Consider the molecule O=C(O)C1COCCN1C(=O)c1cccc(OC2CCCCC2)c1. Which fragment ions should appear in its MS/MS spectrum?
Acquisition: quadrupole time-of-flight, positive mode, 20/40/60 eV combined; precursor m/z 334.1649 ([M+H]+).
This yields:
   ProductMz    Rel. Int.   annotation
--------------------------------------
     93.0346           24       C6H5O+
    121.0295           56      C7H5O2+
    203.1081          100    C13H15O2+
    334.1660            5   C18H24NO5+
Collision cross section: 185.6
